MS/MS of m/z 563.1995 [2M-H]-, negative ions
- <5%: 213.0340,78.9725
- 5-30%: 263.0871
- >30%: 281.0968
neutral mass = 282.1038
formula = C13H18N2O3S
fragments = 281.0968 C13H17N2O3S-
smiles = C=CCC(C)NC(=O)c1cccc(CS(N)(=O)=O)c1
name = N-(pent-4-en-2-yl)-3-(sulfamoylmethyl)benzamide
instrument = Bruker timsTOF Pro 2
collision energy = 40 eV
ccs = 227.6
